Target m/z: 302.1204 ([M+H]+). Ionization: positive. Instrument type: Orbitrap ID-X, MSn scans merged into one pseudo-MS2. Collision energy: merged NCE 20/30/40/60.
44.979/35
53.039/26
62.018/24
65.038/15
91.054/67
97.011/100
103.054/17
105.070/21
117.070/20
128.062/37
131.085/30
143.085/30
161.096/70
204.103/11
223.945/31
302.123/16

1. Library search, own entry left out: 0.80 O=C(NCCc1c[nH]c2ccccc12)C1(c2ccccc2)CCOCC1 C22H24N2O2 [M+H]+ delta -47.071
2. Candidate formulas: C9H23N3O4S2 (+0.4 ppm), C17H19NO2S (-1.7 ppm), C11H18F3NO5 (-1.9 ppm), C10H16FN7OS (+3.4 ppm); 18 CHNOPSFCl formulas within 5 ppm
3. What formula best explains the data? C17H19NO2S
4. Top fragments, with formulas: 161.096 C11H13O+; 97.011 C5H5S+; 91.054 C7H7+
5. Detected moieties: amide, benzene ring, thiophene
6. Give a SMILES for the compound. O=C(NCc1ccsc1)C1(c2ccccc2)CCOCC1
